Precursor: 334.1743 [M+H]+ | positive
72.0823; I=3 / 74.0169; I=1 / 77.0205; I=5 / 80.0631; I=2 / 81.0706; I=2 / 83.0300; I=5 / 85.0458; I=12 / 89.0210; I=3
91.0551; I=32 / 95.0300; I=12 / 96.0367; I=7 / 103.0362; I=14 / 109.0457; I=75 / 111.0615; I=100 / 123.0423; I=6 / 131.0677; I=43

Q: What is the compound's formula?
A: C15H22F3N3O2
Q: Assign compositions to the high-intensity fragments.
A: 131.0677 C7H9F2+, 103.0362 C5H5F2+, 85.0458 C5H6F+
Q: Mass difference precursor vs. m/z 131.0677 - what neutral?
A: C8H14FN3O2
Q: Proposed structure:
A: Cc1noc(C(NC(=O)C2CCCC(C(F)(F)F)C2)C(C)C)n1
Q: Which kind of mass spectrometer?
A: Bruker timsTOF Pro 2
Q: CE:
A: 60 eV
Q: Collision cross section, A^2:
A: 176.1
